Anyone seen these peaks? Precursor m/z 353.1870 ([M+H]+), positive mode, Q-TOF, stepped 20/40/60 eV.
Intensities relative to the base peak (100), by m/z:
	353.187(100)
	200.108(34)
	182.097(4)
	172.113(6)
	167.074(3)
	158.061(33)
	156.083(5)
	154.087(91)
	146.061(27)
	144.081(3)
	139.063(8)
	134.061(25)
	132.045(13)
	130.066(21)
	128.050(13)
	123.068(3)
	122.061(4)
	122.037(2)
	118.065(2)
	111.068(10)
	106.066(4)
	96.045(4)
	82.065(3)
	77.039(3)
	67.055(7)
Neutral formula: C21H24N2O3
Can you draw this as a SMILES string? COc1cc(NC2CCC3(CC2)C(=O)Nc2ccccc23)cc(OC)c1
